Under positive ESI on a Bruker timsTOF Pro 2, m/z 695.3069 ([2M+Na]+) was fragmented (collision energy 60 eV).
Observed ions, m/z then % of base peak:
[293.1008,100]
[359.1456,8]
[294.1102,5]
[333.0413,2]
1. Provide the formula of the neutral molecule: C19H20N4O2
2. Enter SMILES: Cc1cc(C)c(C#N)c(NCCN2C(=O)C3C4C=CC(C4)C3C2=O)n1
